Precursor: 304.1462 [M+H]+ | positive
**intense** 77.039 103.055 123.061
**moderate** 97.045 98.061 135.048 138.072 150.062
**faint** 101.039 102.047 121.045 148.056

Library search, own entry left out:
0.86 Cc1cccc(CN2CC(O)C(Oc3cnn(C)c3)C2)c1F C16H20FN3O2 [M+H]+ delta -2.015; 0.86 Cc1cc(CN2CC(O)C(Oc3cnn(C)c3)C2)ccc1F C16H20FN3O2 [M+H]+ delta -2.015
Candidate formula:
C16H18FN3O2
Anyone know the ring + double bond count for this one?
9
Structure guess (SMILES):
Cc1cccc(Cc2noc(C3(C)CCC(=O)NC3)n2)c1F
Instrument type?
Bruker timsTOF Pro 2
Energy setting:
60 eV
CCS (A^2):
167.3
